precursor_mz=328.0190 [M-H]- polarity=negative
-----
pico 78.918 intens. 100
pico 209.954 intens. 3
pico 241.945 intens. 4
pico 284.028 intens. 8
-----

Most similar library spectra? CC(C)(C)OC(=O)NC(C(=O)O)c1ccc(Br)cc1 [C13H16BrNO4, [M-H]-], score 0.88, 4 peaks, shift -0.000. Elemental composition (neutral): C13H16BrNO4. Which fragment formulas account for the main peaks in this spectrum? 284.028 C12H15BrNO2-; 241.945 C8H5BrNO3-. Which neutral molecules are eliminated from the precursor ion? CO2 (carbon dioxide) to 284.028. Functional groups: carboxylic acid, carbamate, benzene ring, aryl bromide. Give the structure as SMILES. CC(C)(C)OC(=O)NC(C(=O)O)c1ccccc1Br. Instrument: Orbitrap ID-X. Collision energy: NCE 20.
